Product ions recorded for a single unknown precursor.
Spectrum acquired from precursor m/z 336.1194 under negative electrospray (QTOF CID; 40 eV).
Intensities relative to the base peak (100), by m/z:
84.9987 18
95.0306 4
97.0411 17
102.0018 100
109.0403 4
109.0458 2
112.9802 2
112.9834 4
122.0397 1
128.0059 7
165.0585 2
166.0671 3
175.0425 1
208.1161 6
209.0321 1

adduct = [M-H]-
formula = C16H20FN3O2S
smiles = Cc1noc(CSCC(=O)NC(c2ccc(F)cc2)C(C)C)n1
